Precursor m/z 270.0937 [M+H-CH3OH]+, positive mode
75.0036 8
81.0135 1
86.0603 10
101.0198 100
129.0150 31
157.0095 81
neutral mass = 301.1126
candidate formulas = C14H17F2NO4 (+0.2 ppm), C10H24NO5PS (+4.5 ppm), C12H22F3NS2 (-6.4 ppm), C12H14F3N5O (-8.0 ppm); 37 CHNOPSFCl formulas within 10 ppm
formula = C14H17F2NO4
groups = amide; phenol; methoxy; benzene ring; morpholine; aryl fluoride
smiles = COCCC1COCCN1C(=O)c1ccc(O)c(F)c1F
instrument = Bruker timsTOF Pro 2
collision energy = 60 eV
ccs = 151.7
